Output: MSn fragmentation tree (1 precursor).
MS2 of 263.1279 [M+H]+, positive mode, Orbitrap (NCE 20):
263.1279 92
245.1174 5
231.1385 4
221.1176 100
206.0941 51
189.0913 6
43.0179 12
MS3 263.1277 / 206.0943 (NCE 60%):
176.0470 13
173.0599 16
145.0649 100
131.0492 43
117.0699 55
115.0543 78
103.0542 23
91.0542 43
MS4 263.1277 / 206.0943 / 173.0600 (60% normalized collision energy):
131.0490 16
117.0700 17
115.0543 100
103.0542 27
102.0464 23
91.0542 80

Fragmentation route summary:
C15H19O4+, minus C3H5O gives C12H14O3+, minus CH5O gives C11H9O2+
Formula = C15H18O4
Class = Prenol lipids / Terpene lactones
Smiles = C=C1C(=O)OC2CC(C)C3=CC(=O)C(O)C3(C)CC12
Name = 1-Dehydroperuvinine
Reported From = Parthenium tomentosum
